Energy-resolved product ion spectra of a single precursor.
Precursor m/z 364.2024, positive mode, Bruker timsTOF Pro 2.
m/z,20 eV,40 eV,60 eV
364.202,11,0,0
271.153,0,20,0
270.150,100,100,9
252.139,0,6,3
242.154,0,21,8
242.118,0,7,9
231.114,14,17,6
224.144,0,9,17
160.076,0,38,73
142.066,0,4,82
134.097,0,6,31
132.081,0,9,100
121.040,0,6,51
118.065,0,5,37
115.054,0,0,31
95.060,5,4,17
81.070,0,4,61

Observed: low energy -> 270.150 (C17H20NO2+) base peak; high energy -> 132.081 (C9H10N+) base peak.
By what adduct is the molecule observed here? [M+H]+
Elemental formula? C22H25N3O2
Canonical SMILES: CC1Cc2ccccc2N1C(=O)C1CCCCC1C(=O)Nc1ccncc1
